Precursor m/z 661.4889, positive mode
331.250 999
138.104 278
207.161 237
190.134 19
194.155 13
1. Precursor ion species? [2M+H]+
2. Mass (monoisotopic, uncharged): 330.2420
3. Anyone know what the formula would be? C19H30N4O
4. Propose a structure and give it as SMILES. CC(C)(CC(=O)N1CCCC1c1nnc2n1CCCCC2)C1CC1
5. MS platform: Bruker timsTOF Pro 2
6. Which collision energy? 60 eV
7. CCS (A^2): 261.5
